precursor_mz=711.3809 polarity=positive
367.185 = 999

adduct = [2M+Na]+
neutral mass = 344.1961
formula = C17H24N6O2
instrument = Bruker timsTOF Pro 2
collision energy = 40 eV
ccs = 278.2
